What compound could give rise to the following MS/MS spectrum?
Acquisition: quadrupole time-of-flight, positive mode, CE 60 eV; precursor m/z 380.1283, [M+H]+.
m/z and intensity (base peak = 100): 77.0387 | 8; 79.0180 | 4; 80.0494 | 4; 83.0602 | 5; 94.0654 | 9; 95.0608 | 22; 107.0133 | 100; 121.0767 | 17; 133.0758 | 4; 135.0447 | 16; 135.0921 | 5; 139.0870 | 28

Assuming [M+H]+, what neutral mass results? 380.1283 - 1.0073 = 379.1210 Da.
Elemental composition C17H21N3O5S (+2.2 ppm, RDBE 9), picked from 121 formulas within 10 ppm.
MS2 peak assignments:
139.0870 C7H11N2O+, loss of C10H11NO4S
135.0921 C8H11N2+, loss of C9H11NO5S
135.0447 C8H7O2+, loss of C9H15N3O3S
121.0767 C7H9N2+, loss of C10H13NO5S
107.0133 C6H3O2+, loss of C11H19N3O3S
95.0608 C5H7N2+, loss of C12H15NO5S
94.0654 C6H8N+, loss of C11H14N2O5S
83.0602 C4H7N2+, loss of C13H15NO5S
77.0387 C6H5+, loss of C11H17N3O5S; phenyl
Which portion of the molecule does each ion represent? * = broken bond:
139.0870 *C(CO)C(*)c1cnn(C)c1
135.0447 *c1cccc2c1OCCO2
95.0608 *C(*)c1cnn(C)c1
83.0602 *c1cnn(C)c1
Result: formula C17H21N3O5S, SMILES n1(C)cc(C2CN(S(=O)(=O)c3cccc4c3OCCO4)CC2CO)cn1
